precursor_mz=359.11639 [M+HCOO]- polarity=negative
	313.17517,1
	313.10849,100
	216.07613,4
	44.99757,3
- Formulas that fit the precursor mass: C10H23ClN4O3S (+0.8 ppm), C16H15FN4O2 (+0.9 ppm), C9H15FN10S (-1.3 ppm), C19H14N4O (+4.5 ppm); 21 CHNOPSFCl formulas within 5 ppm
- Formula: C16H15FN4O2
- Which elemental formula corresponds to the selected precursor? C17H16FN4O4-
- Connectivity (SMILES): O=C(NCc1cncc(N2CCCC2=O)c1)c1cncc(F)c1
- Instrument: Orbitrap ID-X
- Collision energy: 20% (normalized)
